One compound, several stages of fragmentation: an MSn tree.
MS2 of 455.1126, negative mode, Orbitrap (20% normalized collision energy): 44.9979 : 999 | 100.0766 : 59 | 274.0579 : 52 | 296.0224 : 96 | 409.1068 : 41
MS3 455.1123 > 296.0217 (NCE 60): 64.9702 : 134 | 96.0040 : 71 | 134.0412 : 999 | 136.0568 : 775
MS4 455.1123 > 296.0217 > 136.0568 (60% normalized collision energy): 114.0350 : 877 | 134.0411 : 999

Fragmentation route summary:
C20H24FN2O5S2- -(C7H13NO3)-> C13H11FNO2S2- -(C5H4O2S2)-> C8H7FN-
Q: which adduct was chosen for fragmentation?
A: [M+HCOO]-
Q: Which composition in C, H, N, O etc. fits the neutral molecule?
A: C19H23FN2O3S2
Q: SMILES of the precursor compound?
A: CC(C)(C)C(=O)NCCc1ccc(S(=O)(=O)N2CCc3cc(F)ccc32)s1
